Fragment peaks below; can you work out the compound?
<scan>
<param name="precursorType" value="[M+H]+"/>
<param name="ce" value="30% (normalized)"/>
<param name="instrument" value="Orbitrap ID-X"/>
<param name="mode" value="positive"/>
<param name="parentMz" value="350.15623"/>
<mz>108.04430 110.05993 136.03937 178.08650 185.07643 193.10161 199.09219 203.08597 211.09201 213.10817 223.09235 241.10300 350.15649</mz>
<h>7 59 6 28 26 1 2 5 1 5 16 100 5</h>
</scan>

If [M+H]+ is correct, the neutral compound is 350.15623 - 1.0073 = 349.1490 Da.
For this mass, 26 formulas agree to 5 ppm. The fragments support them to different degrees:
C19H21F2NO3 0.0 ppm, 92%
C13H22F2N5O2P +3.0 ppm, 90%
C22H20FNO2 +3.3 ppm, 100%
C15H28NO4PS +3.7 ppm, 97%
C12H18F3N7O2 +4.4 ppm, 100%
No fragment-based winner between C22H20FNO2 and C12H18F3N7O2; C22H20FNO2 is assigned (+3.3 ppm, RDBE 13).
Product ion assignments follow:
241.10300 C16H14FO+, loss of C6H7NO
223.09235 C16H12F+, loss of C6H9NO2
185.07643 C13H10F+, loss of C9H11NO2
178.08650 C10H12NO2+, loss of C12H9F
136.03937 C7H6NO2+, loss of C15H15F
110.05993 C6H8NO+, loss of C16H13FO
108.04430 C6H6NO+, loss of C16H15FO
Matched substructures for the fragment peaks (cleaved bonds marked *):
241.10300 *C(=O)CCCc1ccc(-c2ccccc2F)cc1
185.07643 *Cc1ccc(-c2ccccc2F)cc1
178.08650 *CCCC(=O)Nc1ccc(O)cc1
136.03937 *C(=O)Nc1ccc(O)cc1
Matched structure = CMPD1, C22H20FNO2, O=C(CCCc1ccc(-c2ccccc2F)cc1)Nc1ccc(O)cc1
What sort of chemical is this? Benzenoids > Benzene and substituted derivatives > Biphenyls and derivatives
